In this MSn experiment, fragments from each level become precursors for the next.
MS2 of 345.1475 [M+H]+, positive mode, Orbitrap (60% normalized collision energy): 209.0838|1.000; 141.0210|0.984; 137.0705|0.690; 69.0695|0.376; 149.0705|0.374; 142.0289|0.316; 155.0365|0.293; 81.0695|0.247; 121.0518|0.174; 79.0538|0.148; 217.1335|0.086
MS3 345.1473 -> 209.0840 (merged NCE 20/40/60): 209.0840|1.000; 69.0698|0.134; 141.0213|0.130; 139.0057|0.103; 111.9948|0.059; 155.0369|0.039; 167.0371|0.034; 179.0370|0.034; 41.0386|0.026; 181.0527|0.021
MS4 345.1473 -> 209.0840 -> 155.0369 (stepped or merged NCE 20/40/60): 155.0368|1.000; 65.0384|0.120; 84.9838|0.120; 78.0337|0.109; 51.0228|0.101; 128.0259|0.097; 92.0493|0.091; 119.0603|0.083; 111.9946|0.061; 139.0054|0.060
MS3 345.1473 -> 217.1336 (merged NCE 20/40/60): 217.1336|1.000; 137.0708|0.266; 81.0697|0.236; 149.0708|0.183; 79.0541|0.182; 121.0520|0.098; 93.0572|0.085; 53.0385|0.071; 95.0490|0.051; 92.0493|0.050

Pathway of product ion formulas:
C18H22ClN4O+ -(C7H8N2O)-> C11H14ClN2+ -(C4H6)-> C7H8ClN2+
C18H22ClN4O+ -(C5H5ClN2)-> C13H17N2O+
Question: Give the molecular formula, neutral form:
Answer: C18H21ClN4O
Question: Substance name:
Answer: 2-{[1-(3-chloropyridin-4-yl)piperidin-4-yl]methyl}-6-cyclopropyl-2,3-dihydropyridazin-3-one
Question: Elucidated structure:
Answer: O=c1ccc(C2CC2)nn1CC1CCN(c2ccncc2Cl)CC1
